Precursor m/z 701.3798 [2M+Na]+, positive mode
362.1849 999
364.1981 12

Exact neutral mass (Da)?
339.1947
Formula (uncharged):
C20H25N3O2
RDB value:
10
MS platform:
Bruker timsTOF Pro 2
Energy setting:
20/40/60 eV combined
Collision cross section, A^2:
254.5
